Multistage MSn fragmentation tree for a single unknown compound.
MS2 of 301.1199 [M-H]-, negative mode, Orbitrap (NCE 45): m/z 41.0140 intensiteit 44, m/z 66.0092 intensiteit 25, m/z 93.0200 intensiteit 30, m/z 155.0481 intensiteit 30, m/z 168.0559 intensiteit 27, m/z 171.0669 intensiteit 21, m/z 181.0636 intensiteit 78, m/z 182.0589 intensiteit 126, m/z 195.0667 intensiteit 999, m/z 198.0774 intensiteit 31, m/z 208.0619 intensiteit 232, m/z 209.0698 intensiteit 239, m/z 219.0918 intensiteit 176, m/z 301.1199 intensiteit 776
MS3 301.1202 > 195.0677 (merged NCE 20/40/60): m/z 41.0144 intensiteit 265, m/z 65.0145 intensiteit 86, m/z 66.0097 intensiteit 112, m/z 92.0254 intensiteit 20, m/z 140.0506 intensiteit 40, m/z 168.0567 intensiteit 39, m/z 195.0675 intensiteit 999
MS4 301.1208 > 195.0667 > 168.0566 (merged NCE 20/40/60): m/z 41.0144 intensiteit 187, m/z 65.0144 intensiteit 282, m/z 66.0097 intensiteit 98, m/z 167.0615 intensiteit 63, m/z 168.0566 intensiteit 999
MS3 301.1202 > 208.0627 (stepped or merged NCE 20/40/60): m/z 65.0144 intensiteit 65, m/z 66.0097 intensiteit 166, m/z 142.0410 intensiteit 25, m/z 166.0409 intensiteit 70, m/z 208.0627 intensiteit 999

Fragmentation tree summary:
C17H13N6- -(C6H6N2)-> C11H7N4- -(CHN)-> C10H6N3-
C17H13N6- -(C6H7N)-> C11H6N5-
formula: C17H14N6
smiles: c1ccc(-c2cc(NCc3cccnc3)n3ncnc3n2)cc1
